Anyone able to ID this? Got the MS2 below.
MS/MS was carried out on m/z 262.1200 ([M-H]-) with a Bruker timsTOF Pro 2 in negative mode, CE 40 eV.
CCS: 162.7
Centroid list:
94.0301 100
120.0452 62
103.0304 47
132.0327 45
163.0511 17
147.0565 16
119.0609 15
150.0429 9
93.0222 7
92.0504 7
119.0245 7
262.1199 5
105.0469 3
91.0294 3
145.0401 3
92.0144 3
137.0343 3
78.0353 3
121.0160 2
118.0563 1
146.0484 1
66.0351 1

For [M-H]- the neutral molecule weighs 262.1200 + 1.0073 = 263.1273.
11 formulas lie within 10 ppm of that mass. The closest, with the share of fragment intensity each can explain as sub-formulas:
C13H17N3O3 +1.1 ppm, 100%
C7H18N7O2P +5.0 ppm, 84%
C11H22NO4P -5.2 ppm, 57%
C11H14FN7 -8.3 ppm, 56%
With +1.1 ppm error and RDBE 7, C13H17N3O3 fits the fragments better than the alternatives.
Peak-by-peak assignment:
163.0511 C8H7N2O2-, loss of C5H9NO
147.0565 C8H7N2O-, loss of C5H9NO2
132.0327 C7H4N2O-, loss of C6H12NO2
103.0304 C6H3N2-, loss of C7H13NO3
94.0301 C5H4NO-, loss of C8H12N2O2
Product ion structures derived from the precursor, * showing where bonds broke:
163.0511 *C(C)NC(=O)c1cccnc1O
147.0565 *c1ncccc1C(=O)NC(*)C
94.0301 *c1cccnc1O
Compound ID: 2-hydroxy-N-[1-oxo-1-(pyrrolidin-1-yl)propan-2-yl]pyridine-3-carboxamide; molecular formula C13H17N3O3; SMILES CC(NC(=O)c1cccnc1O)C(=O)N1CCCC1
